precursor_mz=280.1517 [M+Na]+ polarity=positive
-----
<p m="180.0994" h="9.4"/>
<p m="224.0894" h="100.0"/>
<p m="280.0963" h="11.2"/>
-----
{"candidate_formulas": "C13H23NO4 (-0.9 ppm), C14H24FNS (+4.4 ppm)", "formula": "C13H23NO4", "smiles": "COC(=O)CC1CCCN(C(=O)OC(C)(C)C)C1", "instrument": "Orbitrap ID-X", "collision_energy": "NCE 30%"}
